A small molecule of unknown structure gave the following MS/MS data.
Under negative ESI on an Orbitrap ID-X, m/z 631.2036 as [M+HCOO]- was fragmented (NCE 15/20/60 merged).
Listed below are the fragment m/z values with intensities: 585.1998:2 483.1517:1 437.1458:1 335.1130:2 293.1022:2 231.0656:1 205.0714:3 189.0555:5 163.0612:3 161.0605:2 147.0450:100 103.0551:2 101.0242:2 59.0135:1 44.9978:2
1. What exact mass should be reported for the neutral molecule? 586.2050
2. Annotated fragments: 189.0555 C11H9O3-, 163.0612 C6H11O5-, 147.0450 C9H7O2-
3. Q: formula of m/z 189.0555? C11H9O3-
4. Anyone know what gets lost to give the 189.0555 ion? C20H26O11
5. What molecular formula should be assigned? C30H34O12
6. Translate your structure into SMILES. CC1OC(OCC2OC(OC(=O)C=Cc3ccccc3)C(O)C(O)C2O)C(O)C(OC(=O)C=Cc2ccccc2)C1O
